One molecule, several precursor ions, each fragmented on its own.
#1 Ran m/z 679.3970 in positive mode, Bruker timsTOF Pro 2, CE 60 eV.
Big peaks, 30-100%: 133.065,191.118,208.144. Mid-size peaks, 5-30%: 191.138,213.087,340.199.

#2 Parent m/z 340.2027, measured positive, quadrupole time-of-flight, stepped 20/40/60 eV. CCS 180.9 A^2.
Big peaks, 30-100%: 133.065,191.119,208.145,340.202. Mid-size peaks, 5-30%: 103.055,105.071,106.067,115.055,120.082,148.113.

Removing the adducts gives 339.1949 from 679.3970 as [2M+H]+, 339.1954 from 340.2027 as [M+H]+.
{"formula": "C20H25N3O2", "fragments": "from the [M+H]+ precursor, 208.145 C11H18N3O+; 191.119 C11H15N2O+; 133.065 C9H9O+; 120.082 C8H10N+; 105.071 C8H9+", "smiles": "CC(C)C(CNC(=O)NC1c2ccccc2CC1O)c1cccnc1"}
